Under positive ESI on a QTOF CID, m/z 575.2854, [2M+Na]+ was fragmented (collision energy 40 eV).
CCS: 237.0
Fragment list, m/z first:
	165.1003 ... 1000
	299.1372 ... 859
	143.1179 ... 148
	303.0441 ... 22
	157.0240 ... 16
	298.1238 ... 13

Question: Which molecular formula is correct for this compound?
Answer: C15H20N2O3
Question: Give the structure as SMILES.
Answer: Cc1ccc(O)c(C(=O)N(C)C2CCCCNC2=O)c1
Question: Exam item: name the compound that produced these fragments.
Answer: 2-hydroxy-N,5-dimethyl-N-(2-oxoazepan-3-yl)benzamide
